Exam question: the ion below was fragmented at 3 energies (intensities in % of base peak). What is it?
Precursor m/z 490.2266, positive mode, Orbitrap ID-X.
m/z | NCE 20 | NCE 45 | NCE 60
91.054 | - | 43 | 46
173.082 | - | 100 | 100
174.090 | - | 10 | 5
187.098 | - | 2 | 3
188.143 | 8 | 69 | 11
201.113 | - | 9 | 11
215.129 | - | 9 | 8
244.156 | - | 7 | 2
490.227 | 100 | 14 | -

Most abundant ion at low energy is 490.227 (C27H32N5O2S+); at high energy it is 173.082 (C9H9N4+).
Adduct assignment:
[M+H]+
Which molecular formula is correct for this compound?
C27H31N5O2S
Top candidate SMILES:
Cc1ccc(S(=O)(=O)n2ccc3c(N(C)C4CN(Cc5ccccc5)CCC4C)ncnc32)cc1
